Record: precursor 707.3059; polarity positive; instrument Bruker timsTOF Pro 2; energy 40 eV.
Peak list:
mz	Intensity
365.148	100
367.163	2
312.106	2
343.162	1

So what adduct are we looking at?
[2M+Na]+
Monoisotopic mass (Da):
342.1580
Q: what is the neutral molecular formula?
C19H22N2O4
Assigned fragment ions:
365.148 C19H22N2NaO4+
